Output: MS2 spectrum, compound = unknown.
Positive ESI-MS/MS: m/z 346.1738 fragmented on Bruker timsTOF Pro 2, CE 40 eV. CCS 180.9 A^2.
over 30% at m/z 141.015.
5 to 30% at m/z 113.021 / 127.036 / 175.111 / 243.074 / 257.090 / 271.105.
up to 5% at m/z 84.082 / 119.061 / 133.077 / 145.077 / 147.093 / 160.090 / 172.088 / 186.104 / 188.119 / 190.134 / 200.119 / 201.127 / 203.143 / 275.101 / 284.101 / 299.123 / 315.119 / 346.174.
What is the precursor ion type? [M+H]+. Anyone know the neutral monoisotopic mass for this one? 345.1653. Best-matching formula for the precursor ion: C19H22F2N3O+. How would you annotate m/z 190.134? C11H16N3+. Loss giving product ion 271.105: C3H9NO. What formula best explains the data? C19H21F2N3O. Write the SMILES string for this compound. CCN1CCN(c2ccccc2NC(=O)c2ccc(F)c(F)c2)CC1.
